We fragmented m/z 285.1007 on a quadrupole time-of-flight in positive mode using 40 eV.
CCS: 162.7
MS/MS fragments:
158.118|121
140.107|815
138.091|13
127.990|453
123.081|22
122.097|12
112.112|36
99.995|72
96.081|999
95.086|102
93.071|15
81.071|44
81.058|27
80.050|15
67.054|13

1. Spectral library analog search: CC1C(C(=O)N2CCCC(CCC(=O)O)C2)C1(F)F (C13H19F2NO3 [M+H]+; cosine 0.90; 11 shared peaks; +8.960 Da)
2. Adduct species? [M+H]+
3. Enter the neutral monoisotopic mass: 284.0928
4. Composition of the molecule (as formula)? C13H17ClN2O3
5. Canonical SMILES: O=C(O)CCC1CCCN(C(=O)c2cc(Cl)c[nH]2)C1
